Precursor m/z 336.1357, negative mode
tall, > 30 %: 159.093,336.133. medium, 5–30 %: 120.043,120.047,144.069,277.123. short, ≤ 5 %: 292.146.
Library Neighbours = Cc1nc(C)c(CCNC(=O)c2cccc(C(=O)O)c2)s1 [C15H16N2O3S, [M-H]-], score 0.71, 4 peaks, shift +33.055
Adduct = [M-H]-
Formula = C19H19N3O3
Fragments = 292.146 C18H18N3O-, 159.093 C10H11N2-, 144.069 C9H8N2-, 120.047 C7H6NO-
Smiles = Cc1ccc2c(c1)nc(CCNC(=O)c1ccc(C(=O)O)cc1)n2C
Instrument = Bruker timsTOF Pro 2
Collision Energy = 20/40/60 eV combined
Ccs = 202.3
